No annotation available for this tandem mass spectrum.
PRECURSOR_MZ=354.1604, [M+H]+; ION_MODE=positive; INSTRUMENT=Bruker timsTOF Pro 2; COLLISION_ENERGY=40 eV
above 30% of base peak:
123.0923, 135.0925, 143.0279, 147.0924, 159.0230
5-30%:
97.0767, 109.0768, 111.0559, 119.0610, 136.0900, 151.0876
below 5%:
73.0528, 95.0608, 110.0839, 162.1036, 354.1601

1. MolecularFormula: C15H23N5O3S
2. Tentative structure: COC1CC(c2nc(C)c(C)[nH]2)N(S(=O)(=O)c2cnn(C)c2C)C1
